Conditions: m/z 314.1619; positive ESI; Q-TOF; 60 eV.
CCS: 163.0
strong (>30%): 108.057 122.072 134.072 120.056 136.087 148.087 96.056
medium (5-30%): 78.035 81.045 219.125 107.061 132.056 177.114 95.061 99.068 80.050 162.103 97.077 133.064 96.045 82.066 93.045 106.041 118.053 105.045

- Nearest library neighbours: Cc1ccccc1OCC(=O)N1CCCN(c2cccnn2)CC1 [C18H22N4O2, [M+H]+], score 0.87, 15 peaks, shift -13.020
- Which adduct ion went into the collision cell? [M+H]+
- Formula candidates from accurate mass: C16H19N5O2 (+2.4 ppm), C8H24ClN9S (-5.6 ppm), C11H25FN3O4P (-6.5 ppm), C11H17F2N9 (-9.2 ppm), C10H24ClN5O4 (+9.4 ppm); 28 CHNOPSFCl formulas within 10 ppm
- Empirical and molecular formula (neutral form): C16H19N5O2
- Assign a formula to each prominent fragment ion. 136.087 C7H10N3+, 134.072 C7H8N3+, 122.072 C6H8N3+, 120.056 C6H6N3+, 108.057 C5H6N3+
- SMILES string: O=C(COc1cccnc1)N1CCCN(c2cccnn2)CC1
